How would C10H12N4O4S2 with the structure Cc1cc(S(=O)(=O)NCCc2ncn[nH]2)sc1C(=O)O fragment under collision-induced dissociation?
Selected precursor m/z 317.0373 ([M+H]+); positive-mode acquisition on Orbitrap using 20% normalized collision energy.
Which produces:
96.0556 = 0.04
109.0508 = 0.12
110.0587 = 0.23
175.0285 = 0.46
188.9675 = 0.08
204.9626 = 0.10
273.0478 = 0.07
299.0269 = 0.11
317.0373 = 1.00
